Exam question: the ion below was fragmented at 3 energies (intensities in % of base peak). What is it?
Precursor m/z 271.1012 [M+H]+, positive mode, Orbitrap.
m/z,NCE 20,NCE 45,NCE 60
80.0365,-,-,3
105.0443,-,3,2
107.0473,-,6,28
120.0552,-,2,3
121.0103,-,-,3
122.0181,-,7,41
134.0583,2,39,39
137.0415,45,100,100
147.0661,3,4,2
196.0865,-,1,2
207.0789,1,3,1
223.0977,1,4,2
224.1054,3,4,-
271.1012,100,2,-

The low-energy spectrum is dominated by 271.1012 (C14H15N4S+), the high-energy spectrum by 137.0415 (C8H9S+).
For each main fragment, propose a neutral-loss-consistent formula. 137.0415 C8H9S+; 134.0583 C6H6N4+; 122.0181 C7H6S+
Formula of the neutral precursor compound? C14H14N4S
2D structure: CSc1ccc(CNc2cnc3[nH]ncc3c2)cc1
